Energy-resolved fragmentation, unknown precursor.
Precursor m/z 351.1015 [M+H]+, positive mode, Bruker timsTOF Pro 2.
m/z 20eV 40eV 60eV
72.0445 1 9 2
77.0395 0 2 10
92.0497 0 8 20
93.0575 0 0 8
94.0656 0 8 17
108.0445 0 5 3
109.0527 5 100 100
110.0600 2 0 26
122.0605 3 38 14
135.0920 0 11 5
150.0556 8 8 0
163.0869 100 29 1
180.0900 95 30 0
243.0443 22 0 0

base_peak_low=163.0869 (C9H11N2O+); base_peak_high=109.0527 (C6H7NO+)
{"formula": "C16H18N2O5S", "smiles": "CNC(=O)COc1cccc(NS(=O)(=O)c2cc(C)ccc2O)c1"}
